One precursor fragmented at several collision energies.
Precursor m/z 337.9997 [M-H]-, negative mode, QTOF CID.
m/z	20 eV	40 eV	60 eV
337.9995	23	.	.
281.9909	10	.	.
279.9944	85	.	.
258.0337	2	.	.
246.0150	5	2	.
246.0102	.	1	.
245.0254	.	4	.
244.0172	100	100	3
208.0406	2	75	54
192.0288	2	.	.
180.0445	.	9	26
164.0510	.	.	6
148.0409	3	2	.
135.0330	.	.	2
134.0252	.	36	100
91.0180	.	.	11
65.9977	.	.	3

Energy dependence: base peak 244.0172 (C13H7ClNO2-) at low CE -> 134.0252 (C7H4NO2-) at high CE.
Best-fit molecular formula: C15H11Cl2NO4. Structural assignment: O=C(O)COc1cccc(NC(=O)c2cccc(Cl)c2Cl)c1. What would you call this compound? 2-[3-(2,3-dichlorobenzamido)phenoxy]acetic acid.
